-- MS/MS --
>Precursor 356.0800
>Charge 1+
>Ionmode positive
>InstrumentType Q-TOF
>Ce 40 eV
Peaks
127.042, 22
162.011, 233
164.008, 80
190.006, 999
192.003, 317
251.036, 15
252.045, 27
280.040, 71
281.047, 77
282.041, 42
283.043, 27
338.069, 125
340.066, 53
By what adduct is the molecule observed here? [M+H]+. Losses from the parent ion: H2O (water) to 338.069. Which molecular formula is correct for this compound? C18H14ClN3O3. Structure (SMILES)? NC(=O)COc1ccc(NC(=O)c2cc(Cl)cc3cccnc23)cc1.
